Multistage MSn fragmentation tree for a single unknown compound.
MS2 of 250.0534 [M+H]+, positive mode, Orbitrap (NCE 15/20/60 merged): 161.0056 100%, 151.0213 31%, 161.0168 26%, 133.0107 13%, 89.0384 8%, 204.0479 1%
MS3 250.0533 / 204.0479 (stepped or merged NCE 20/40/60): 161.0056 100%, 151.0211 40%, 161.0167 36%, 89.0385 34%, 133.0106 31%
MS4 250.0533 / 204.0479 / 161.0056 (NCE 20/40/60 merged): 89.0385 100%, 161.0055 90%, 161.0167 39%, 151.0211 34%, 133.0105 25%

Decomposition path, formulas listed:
C12H12NO3S+, minus CH2O2 gives C11H10NOS+, minus C2H5N gives C9H5OS+
Question: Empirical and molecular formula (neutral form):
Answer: C12H11NO3S
Question: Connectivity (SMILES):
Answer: CC(NC(=O)c1ccc2sccc2c1)C(=O)O
